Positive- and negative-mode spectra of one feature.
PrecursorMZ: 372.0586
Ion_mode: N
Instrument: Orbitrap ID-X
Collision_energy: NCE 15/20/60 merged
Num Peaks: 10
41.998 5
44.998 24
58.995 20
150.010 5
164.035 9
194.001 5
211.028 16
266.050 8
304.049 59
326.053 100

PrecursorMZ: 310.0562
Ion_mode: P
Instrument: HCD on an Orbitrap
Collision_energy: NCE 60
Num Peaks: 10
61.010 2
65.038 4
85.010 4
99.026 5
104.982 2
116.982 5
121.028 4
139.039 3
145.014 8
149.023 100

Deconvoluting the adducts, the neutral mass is 327.0604 from 372.0586 as [M+HCOO]-, 327.0595 from 310.0562 as [M+H-H2O]+.
{"formula": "C14H17NO4S2", "fragments": "from the [M+HCOO]- precursor, 326.053 C14H16NO4S2-; 266.050 C12H12NO4S-; 58.995 C2H3S-; 44.998 CHO2-; 41.998 CNO-", "smiles": "O=C(NCC1(O)CSCCSC1)c1ccc2c(c1)OCO2"}
